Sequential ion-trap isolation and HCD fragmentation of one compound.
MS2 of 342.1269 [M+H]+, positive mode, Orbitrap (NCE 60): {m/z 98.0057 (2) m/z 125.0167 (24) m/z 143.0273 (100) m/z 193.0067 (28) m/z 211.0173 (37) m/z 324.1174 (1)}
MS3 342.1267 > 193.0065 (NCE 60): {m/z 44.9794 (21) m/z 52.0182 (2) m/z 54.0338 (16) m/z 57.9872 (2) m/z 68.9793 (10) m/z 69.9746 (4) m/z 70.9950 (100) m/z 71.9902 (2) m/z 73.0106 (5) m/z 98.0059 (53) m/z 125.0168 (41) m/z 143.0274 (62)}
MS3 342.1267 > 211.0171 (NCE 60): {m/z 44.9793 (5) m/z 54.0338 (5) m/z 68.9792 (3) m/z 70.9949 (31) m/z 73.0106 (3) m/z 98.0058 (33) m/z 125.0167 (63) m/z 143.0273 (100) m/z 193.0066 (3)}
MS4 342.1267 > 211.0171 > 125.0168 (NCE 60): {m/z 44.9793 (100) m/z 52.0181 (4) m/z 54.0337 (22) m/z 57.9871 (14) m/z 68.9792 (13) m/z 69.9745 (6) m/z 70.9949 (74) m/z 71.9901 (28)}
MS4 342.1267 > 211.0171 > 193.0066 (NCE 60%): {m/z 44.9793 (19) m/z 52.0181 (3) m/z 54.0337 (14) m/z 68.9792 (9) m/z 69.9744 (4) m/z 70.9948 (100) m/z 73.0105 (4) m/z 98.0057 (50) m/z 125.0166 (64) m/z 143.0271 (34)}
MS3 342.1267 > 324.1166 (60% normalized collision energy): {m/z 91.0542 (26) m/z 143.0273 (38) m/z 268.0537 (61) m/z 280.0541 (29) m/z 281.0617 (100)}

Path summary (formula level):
C18H20N3O2S+ -(C10H15N)-> C8H5N2O2S+
C18H20N3O2S+ -(H2O)-> C18H18N3OS+
formula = C18H19N3O2S
smiles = CCCCc1ccc(NC(=O)c2cnc3scc(C)n3c2=O)cc1
